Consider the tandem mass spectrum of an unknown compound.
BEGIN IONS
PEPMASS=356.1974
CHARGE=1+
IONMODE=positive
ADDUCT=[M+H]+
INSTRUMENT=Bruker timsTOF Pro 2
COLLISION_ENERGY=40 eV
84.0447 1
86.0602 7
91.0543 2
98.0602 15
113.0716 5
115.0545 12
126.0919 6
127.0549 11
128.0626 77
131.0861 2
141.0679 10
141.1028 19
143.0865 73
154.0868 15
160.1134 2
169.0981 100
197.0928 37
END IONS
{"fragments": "197.0928 C9H13N2O3+; 169.0981 C8H13N2O2+; 154.0868 C8H12NO2+; 143.0865 C11H11+; 141.1028 C7H13N2O+; 128.0626 C10H8+; 115.0545 C9H7+; 98.0602 C5H8NO+", "formula": "C20H25N3O3", "rdbe": "10", "smiles": "CC1(C)NC(=O)N(CCCC(=O)N2CC=C(c3ccccc3)CC2)C1=O"}
